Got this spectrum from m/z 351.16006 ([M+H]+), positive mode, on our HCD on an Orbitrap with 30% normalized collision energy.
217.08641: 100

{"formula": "C22H22O4", "class": "Organoheterocyclic compounds > Benzopyrans > 1-benzopyrans", "name": "Millepachine", "smiles": "COc1ccc(C=CC(=O)c2ccc(OC)c3c2OC(C)(C)C=C3)cc1"}
